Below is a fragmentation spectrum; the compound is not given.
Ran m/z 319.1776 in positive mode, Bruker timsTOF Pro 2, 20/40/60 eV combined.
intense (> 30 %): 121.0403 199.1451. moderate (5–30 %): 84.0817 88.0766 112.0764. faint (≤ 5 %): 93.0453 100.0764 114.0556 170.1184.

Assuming [M+H]+, subtracting the adduct gives 319.1776 - 1.0073 = 318.1703 Da for the neutral.
Accurate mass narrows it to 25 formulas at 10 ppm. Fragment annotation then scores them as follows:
C13H23FN4O4 0.0 ppm, 100%
C9H22N10OS +1.4 ppm, 100%
C16H22N4O3 +3.6 ppm, 100%
C10H23N8O2P +6.8 ppm, 100%
Rather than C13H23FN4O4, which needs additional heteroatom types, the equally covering C16H22N4O3 is selected (+3.6 ppm, RDBE 8).
Product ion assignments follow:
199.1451 C10H19N2O2+, loss of C6H4N2O
121.0403 C6H5N2O+, loss of C10H18N2O2
112.0764 C6H10NO+, loss of C10H13N3O2
88.0766 C4H10NO+, loss of C12H13N3O2
84.0817 C5H10N+, loss of C11H13N3O3; tetrahydropyridinium (piperidine type)
Annotated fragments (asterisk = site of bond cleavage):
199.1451 *N1CCCC(C(=O)N2CCOCC2)C1
121.0403 *C(=O)Nc1ccncc1
88.0766 *N1CCOCC1
84.0817 *C1CCCN(*)C1
The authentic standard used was 3-(morpholine-4-carbonyl)-N-(pyridin-4-yl)piperidine-1-carboxamide, C16H22N4O3, SMILES O=C(Nc1ccncc1)N1CCCC(C(=O)N2CCOCC2)C1.
